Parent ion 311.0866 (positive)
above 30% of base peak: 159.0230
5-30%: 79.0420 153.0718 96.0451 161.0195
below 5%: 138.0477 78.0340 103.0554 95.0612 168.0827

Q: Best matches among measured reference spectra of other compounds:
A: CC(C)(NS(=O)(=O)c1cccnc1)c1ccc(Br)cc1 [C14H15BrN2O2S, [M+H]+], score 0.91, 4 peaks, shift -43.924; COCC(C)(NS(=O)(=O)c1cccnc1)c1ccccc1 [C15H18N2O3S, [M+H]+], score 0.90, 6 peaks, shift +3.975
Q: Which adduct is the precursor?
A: [M+H]+
Q: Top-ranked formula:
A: C14H15FN2O3S
Q: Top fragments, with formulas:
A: 153.0718 C9H10FO+; 79.0420 C5H5N+
Q: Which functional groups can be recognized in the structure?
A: methoxy; sulfonamide; benzene ring; pyridine; aryl fluoride
Q: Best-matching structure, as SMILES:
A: COc1ccc(C(C)NS(=O)(=O)c2cccnc2)cc1F
Q: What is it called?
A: N-[1-(3-fluoro-4-methoxyphenyl)ethyl]pyridine-3-sulfonamide
Q: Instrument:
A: Bruker timsTOF Pro 2
Q: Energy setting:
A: 40 eV
Q: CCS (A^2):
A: 162.9
